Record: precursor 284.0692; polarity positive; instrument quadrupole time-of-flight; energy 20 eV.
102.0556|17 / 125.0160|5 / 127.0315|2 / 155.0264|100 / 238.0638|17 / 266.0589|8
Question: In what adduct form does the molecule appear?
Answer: [M+H]+
Question: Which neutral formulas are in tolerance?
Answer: C9H15F2N3OS2 (-1.9 ppm), C13H14ClNO4 (+2.8 ppm), C17H8F3N (+3.7 ppm), C16H10FNO3 (-9.0 ppm); 39 CHNOPSFCl formulas within 10 ppm
Question: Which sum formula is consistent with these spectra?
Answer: C13H14ClNO4
Question: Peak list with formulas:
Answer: 238.0638 C12H13ClNO2+; 155.0264 C8H8ClO+; 102.0556 C4H8NO2+
Question: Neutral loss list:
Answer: CH2O2 (formic acid (or H2O + CO)) to 238.0638
Question: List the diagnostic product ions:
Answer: 125.0160 = chlorobenzyl
Question: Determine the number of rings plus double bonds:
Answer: 7
Question: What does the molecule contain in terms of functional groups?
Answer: carboxylic acid, amide, methoxy, benzene ring, aryl chloride
Question: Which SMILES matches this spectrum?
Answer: COc1ccc(Cl)cc1CC(=O)NC1(C(=O)O)CC1
Question: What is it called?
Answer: 1-[2-(5-chloro-2-methoxyphenyl)acetamido]cyclopropane-1-carboxylic acid
